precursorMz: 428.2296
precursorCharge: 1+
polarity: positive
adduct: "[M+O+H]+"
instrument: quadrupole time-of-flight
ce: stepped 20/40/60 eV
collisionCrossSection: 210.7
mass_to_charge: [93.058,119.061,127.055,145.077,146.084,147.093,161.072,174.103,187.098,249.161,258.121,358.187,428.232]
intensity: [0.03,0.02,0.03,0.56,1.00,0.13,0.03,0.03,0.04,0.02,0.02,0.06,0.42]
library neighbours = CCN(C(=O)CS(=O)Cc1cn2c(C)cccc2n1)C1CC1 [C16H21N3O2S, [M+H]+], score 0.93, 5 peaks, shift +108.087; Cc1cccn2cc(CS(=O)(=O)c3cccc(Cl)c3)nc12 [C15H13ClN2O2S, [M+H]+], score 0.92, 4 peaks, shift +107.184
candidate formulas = C22H29N5O3 (+0.9 ppm), C20H26FN9 (-5.1 ppm), C22H29F4N3 (-5.7 ppm); 56 CHNOPSFCl formulas within 10 ppm
formula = C22H29N5O3
fragments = 358.187 C18H24N5O3+, 147.093 C9H11N2+, 146.084 C9H10N2+, 145.077 C9H9N2+
groups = tertiary amine, pyridine, piperidine, imidazole
smiles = CCOC1(c2nc(C3CCCO3)no2)CCN(Cc2cn3c(C)cccc3n2)CC1
